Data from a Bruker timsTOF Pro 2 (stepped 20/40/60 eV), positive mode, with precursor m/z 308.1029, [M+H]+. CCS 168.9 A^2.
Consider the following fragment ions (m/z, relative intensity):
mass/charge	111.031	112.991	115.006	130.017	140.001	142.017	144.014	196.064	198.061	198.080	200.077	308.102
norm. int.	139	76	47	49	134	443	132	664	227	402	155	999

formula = C12H14ClN7O
smiles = O=C(Nc1nnc[nH]1)c1nc(N2CCCCC2)ncc1Cl
